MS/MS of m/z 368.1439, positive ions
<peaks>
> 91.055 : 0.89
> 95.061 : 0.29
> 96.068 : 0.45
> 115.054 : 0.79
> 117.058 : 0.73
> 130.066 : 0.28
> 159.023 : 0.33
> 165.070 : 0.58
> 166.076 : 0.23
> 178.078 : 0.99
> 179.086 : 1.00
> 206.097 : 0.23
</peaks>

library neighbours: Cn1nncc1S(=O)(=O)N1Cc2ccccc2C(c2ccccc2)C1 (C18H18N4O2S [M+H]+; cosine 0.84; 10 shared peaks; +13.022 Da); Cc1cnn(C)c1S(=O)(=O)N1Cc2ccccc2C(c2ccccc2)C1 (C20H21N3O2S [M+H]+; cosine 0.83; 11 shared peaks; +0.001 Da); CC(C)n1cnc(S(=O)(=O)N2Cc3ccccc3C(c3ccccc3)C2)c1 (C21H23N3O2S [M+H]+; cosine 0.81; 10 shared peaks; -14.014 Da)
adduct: [M+H]+
candidate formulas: C19H26ClNO2S (-1.8 ppm), C20H21N3O2S (+3.2 ppm), C15H26ClNO7 (-8.6 ppm); 87 CHNOPSFCl formulas within 10 ppm
formula: C20H21N3O2S
fragments: 179.086 C14H11+; 178.078 C14H10+; 91.055 C7H7+
groups: sulfonamide; benzene ring; pyrazole
smiles: n1(C)cc(S(=O)(=O)N2Cc3ccccc3C(c3ccccc3)C2)c(C)n1
instrument: Bruker timsTOF Pro 2
collision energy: 60 eV
ccs: 178.9
